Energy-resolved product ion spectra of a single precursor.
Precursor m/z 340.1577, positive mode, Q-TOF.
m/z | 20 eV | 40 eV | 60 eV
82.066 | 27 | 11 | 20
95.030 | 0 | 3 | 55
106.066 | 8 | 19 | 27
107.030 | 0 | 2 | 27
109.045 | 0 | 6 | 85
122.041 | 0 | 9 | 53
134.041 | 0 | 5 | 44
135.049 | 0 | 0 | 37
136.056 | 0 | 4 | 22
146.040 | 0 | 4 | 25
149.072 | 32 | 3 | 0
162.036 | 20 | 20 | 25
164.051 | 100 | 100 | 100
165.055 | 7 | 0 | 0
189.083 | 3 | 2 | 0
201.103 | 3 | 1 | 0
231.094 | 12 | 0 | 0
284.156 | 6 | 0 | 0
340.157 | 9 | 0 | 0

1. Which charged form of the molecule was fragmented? [M+H]+
2. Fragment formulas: 149.072 C8H9N2O+; 109.045 C7H6F+; 95.030 C6H4F+; 82.066 C5H8N+
3. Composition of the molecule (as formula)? C18H18FN5O
4. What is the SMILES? O=C(c1cn(-c2ccc(F)cc2)nn1)N1CCC(n2cccc2)CC1
